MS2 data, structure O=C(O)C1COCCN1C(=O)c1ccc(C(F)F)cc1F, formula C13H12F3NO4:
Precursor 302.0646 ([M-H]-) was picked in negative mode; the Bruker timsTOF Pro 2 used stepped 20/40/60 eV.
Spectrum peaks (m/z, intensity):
strong (>30%): 125.0209 145.0275 189.0169
medium (5-30%): 105.0147 188.0519 194.0421 208.0581 238.0687 302.0636
weak (<5%): 85.0083
